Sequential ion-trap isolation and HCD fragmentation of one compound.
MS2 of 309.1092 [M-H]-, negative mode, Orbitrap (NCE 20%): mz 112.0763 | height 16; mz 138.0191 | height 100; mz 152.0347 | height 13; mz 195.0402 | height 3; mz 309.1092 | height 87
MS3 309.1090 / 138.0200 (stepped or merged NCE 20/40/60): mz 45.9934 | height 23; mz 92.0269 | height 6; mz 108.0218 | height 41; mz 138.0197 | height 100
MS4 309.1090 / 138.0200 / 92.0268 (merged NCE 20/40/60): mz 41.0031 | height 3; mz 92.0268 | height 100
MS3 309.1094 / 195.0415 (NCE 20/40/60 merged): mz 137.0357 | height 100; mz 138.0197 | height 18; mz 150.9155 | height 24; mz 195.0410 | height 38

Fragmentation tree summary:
C14H17N2O6-, minus C8H13NO3 gives C6H4NO3-, minus NO2 gives C6H4O-
C14H17N2O6-, minus C6H10O2 gives C8H7N2O4-
1. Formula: C14H18N2O6
2. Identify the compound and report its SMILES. [O-][N+](=O)c1ccc(OCC(=O)NC(C)(C)CCC(=O)O)cc1
